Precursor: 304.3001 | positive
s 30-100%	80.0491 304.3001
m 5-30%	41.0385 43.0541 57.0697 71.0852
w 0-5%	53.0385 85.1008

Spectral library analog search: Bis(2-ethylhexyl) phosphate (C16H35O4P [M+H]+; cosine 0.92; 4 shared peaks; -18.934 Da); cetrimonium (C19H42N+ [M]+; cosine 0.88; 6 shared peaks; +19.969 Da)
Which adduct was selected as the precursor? [M]+
From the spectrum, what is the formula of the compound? C21H38N+
Exercise: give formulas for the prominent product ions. 80.0491 C5H6N+, 71.0852 C5H11+, 57.0697 C4H9+, 43.0541 C3H7+, 41.0385 C3H5+
Which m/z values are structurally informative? 57.0697 = butyl cation
Superclass/class: Organoheterocyclic compounds > Pyridines and derivatives > Pyridinium derivatives
Elucidated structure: C(CCCCCCCCCCCC)CCC[n+]1ccccc1
Best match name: Cetylpyridinium
MS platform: Orbitrap ID-X
Which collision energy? stepped or merged NCE 20/45/60
